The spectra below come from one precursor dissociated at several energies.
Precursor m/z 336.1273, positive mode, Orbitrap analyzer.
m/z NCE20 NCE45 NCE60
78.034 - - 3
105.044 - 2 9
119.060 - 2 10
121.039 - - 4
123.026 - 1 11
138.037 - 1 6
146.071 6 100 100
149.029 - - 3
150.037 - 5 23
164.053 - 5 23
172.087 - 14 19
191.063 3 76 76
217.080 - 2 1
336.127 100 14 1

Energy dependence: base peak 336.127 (C18H18N5S+) at low CE -> 146.071 (C8H8N3+) at high CE.
1. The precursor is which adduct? [M+H]+
2. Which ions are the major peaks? 191.063 C10H11N2S+; 172.087 C10H10N3+; 150.037 C8H8NS+; 146.071 C8H8N3+; 119.060 C7H7N2+
3. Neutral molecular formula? C18H17N5S
4. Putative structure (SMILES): Cc1cccc2sc(N3CCN(c4ncccc4C#N)CC3)nc12
